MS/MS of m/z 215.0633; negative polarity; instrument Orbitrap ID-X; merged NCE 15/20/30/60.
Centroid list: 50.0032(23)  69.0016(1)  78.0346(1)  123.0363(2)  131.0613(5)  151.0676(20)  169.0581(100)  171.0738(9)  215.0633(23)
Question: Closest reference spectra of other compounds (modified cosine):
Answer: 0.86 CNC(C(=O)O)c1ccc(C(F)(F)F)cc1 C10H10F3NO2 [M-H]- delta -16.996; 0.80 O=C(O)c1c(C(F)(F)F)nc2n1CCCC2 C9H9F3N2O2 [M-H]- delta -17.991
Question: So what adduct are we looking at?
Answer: [M-H]-
Question: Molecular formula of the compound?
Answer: C9H10F2N2O2
Question: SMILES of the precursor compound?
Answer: O=C(O)c1c(C(F)F)nc2n1CCCC2
